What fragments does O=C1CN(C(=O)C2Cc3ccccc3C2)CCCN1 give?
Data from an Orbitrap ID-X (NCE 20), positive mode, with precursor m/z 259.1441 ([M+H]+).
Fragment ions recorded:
> 30 % at m/z 115.0863, 117.0696.
5–30 % at m/z 87.0914, 259.1448, 44.0493.
≤ 5 % at m/z 145.0647, 202.1228.
